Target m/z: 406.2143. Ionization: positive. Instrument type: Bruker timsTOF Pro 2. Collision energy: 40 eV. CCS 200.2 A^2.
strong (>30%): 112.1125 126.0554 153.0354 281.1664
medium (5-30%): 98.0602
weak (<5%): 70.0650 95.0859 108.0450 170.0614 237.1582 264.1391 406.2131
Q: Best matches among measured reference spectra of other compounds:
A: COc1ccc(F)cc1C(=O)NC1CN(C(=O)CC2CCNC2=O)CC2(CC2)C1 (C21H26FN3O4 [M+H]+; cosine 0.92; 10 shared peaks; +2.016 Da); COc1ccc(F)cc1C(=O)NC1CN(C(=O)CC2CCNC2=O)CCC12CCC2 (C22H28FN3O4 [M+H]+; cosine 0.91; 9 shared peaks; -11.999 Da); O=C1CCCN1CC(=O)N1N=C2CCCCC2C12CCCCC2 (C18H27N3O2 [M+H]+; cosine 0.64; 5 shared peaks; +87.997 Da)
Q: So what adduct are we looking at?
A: [M+H]+
Q: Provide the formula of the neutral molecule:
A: C21H28FN3O4
Q: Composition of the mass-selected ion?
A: C21H29FN3O4+
Q: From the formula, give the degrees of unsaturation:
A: 9
Q: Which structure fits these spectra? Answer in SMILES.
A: COc1ccc(F)cc1C(=O)NC1CN(C(=O)CC2CCNC2=O)CC(C)(C)C1
